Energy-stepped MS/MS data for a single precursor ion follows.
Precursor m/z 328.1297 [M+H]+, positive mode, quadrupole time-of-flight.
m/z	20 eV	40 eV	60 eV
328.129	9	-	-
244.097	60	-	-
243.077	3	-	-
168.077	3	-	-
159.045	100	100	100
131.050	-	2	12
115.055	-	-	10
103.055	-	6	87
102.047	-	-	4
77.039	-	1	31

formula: C17H17N3O4
smiles: Cc1nnc(C2COCCN2C(=O)c2oc3ccccc3c2C)o1
